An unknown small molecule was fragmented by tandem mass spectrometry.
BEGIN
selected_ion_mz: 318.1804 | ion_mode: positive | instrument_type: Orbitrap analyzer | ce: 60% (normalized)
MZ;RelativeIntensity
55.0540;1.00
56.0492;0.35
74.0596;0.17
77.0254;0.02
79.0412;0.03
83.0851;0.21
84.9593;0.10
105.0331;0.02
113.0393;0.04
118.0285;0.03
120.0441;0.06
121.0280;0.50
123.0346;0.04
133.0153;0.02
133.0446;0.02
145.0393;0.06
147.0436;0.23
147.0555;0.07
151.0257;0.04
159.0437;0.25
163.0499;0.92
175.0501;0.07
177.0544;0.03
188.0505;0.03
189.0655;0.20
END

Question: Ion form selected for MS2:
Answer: [M+H]+
Question: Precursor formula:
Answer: C17H24N3O3+
Question: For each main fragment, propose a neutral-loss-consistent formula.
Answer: 163.0499 C8H7N2O2+; 159.0437 C10H7O2+; 147.0436 C9H7O2+; 56.0492 C3H6N+; 55.0540 C4H7+
Question: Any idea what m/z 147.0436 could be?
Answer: C9H7O2+
Question: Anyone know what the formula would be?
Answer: C17H23N3O3
Question: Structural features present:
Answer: alcohol; secondary amine; benzene ring
Question: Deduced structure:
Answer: OC(CNC1CCCCC1)COc1ccc(-c2nnco2)cc1
Question: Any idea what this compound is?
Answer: 1-(cyclohexylamino)-3-[4-(1,3,4-oxadiazol-2-yl)phenoxy]propan-2-ol
